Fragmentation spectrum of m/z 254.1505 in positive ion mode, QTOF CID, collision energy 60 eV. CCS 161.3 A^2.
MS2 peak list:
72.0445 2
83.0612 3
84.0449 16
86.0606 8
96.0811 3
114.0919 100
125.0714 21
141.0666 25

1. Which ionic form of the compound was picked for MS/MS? [M+H]+
2. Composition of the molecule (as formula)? C12H19N3O3
3. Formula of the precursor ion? C12H20N3O3+
4. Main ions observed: 141.0666 C6H9N2O2+, 125.0714 C6H9N2O+, 114.0919 C6H12NO+, 96.0811 C6H10N+, 86.0606 C4H8NO+, 84.0449 C4H6NO+, 83.0612 C4H7N2+
5. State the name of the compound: 1,3-dimethyl-6-{[(3R)-3-methylmorpholin-4-yl]methyl}-1,2,3,4-tetrahydropyrimidine-2,4-dione
6. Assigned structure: N1(Cc2cc(=O)n(C)c(=O)n2C)CCOCC1C
